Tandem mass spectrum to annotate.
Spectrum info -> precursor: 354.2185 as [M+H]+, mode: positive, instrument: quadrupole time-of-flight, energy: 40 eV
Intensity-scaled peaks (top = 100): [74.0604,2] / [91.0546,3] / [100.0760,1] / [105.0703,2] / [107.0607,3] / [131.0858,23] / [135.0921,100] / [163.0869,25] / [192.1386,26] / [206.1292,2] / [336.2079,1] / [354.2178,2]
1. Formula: C21H27N3O2
2. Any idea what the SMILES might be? O=C(Cc1n[nH]c2c1CCCC2)N1CCOC(CCc2ccccc2)C1
